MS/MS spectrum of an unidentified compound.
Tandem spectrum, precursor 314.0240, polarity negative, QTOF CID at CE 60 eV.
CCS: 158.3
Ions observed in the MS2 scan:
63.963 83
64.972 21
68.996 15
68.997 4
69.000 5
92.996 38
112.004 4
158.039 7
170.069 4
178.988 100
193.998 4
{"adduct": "[M-H]-", "formula": "C11H13ClF3NO2S", "smiles": "CCC(C)NS(=O)(=O)c1ccc(Cl)cc1C(F)(F)F"}
